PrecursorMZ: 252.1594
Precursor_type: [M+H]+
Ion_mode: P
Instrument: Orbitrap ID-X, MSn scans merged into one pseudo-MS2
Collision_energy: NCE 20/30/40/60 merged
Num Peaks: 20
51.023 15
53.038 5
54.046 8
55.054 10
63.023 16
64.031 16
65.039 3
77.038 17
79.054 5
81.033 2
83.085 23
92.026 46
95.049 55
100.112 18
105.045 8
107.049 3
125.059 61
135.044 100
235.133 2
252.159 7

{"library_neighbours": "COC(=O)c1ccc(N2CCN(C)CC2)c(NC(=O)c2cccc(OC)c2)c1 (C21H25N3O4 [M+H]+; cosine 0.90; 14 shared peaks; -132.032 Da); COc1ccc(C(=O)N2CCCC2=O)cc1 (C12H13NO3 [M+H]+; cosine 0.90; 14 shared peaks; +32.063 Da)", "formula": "C14H21NO3", "diagnostic_ions": "135.044 = methylenedioxybenzyl or methoxybenzoyl, 77.038 = phenyl", "smiles": "COc1cccc(C(=O)NC(CO)CC(C)C)c1"}
